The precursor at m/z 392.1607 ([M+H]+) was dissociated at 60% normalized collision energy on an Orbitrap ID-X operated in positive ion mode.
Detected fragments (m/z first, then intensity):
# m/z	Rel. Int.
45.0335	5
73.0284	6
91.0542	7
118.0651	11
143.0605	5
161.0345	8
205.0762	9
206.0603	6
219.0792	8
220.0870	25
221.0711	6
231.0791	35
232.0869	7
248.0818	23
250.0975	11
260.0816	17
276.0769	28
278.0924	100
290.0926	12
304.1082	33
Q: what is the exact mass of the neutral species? 391.1532. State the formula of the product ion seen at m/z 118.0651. C8H8N+. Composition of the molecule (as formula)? C22H21N3O4. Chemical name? Icotinib. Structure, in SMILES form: C1COCCOc2cc3c(Nc4cccc(C#C)c4)ncnc3cc2OCCO1.
